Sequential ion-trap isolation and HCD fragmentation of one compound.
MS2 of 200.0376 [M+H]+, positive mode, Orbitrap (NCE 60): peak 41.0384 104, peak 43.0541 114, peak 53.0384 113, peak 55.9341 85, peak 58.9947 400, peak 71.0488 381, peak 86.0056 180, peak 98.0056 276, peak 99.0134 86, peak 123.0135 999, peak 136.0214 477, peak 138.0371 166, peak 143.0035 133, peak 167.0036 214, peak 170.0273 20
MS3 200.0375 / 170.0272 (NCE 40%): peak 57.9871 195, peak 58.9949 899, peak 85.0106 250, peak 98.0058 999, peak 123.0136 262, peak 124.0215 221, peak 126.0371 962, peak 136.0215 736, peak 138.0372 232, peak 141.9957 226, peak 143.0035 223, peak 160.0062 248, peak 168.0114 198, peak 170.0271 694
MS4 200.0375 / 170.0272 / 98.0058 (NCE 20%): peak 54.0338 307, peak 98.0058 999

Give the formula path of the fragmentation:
C8H10NO3S+, minus CH2O gives C7H8NO2S+, minus C3H4O2 gives C4H4NS+
Question: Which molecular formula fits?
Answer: C8H9NO3S
Question: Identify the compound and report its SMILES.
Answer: C1CCC(c2ncc(C(=O)O)s2)O1
